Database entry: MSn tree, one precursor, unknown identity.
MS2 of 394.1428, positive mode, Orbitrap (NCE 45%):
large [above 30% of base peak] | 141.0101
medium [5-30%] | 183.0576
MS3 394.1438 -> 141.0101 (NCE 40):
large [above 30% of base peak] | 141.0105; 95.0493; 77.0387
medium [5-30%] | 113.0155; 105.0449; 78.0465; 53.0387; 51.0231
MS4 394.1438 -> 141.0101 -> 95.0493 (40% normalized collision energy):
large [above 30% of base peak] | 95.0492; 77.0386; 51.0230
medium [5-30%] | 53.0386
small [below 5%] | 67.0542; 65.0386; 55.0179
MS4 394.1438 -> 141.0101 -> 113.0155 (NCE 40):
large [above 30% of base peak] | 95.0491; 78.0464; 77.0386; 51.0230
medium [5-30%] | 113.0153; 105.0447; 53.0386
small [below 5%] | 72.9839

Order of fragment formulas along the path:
C21H21ClN5O+ -(C14H15N5)-> C7H6ClO+ -(CO)-> C6H6Cl+
1. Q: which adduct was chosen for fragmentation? [M+H]+
2. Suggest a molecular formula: C21H20ClN5O
3. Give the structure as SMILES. CC(C)Oc1cc(Cl)ccc1CNc1cc(-c2ccccc2)nc2ncnn12
